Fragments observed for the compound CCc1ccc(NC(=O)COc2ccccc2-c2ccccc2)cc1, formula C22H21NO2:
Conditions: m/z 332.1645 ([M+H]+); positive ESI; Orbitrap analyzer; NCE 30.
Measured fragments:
peak_list = [(106.0646, 6, "C7H8N+"), (119.0851, 5), (120.0928, 5), (122.0959, 38, "C8H12N+"), (134.0596, 20, "C8H8NO+"), (134.0959, 26, "C9H12N+"), (155.0850, 75, "C12H11+"), (162.0908, 7, "C10H12NO+"), (163.0988, 6, "C10H13NO+"), (165.0695, 5, "C13H9+"), (183.0800, 100, "C13H11O+"), (332.1638, 3, "C22H22NO2+")]
